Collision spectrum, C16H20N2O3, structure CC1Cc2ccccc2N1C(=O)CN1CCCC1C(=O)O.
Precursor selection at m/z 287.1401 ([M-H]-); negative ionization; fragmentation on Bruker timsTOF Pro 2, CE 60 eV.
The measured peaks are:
pico 116.0501 intens. 1.00 = C8H6N- | pico 126.0560 intens. 0.03 = C6H8NO2- | pico 129.0585 intens. 0.03 = C9H7N- | pico 130.0660 intens. 0.44 = C9H8N- | pico 132.0814 intens. 0.15 = C9H10N-
Ion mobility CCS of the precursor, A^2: 181.0
